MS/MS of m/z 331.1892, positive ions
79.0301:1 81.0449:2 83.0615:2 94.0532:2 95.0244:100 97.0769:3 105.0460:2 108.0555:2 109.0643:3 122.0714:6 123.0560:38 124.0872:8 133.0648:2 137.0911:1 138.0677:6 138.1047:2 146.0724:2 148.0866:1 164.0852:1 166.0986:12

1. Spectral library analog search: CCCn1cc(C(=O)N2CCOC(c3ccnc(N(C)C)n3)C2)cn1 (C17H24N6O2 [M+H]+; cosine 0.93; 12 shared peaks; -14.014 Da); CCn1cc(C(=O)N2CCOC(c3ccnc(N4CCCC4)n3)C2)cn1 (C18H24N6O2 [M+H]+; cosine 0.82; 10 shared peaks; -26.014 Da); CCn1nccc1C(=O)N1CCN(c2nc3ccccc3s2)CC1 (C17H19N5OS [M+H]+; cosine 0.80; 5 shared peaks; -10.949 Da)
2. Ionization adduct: [M+H]+
3. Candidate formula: C16H22N6O2
4. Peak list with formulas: 166.0986 C8H12N3O+; 138.0677 C6H8N3O+; 124.0872 C6H10N3+; 123.0560 C6H7N2O+; 122.0714 C6H8N3+; 97.0769 C5H9N2+; 95.0244 C4H3N2O+
5. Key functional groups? amide; morpholine; pyrazole; pyrimidine
6. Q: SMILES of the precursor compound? CCn1cc(C(=O)N2CCOC(c3ccnc(N(C)C)n3)C2)cn1
7. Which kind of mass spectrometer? Bruker timsTOF Pro 2
8. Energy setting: 60 eV
9. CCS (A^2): 183.6
